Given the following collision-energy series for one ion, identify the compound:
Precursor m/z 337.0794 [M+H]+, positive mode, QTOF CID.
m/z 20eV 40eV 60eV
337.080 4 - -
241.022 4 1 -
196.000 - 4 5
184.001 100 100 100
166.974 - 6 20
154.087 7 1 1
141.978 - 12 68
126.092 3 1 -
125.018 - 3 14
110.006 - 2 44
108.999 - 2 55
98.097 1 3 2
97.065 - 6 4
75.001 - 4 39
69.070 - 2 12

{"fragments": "184.001 C6H6N3S2+; 166.974 C6H3N2S2+; 69.070 C5H9+", "formula": "C14H16N4O2S2", "smiles": "O=C(CNC(=O)C1CCCC1)Nc1nnc(-c2ccsc2)s1"}
